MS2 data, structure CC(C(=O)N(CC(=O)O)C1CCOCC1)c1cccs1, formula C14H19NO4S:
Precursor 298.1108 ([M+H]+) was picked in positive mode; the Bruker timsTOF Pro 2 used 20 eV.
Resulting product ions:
67.055 21 C5H7+
85.064 39 C5H9O+
88.039 69 C3H6NO2+
111.027 999 C6H7S+
113.022 75
114.092 127 C6H12NO+
139.022 27 C7H7OS+
160.097 895 C7H14NO3+
195.083 30
214.056 142 C9H12NO3S+
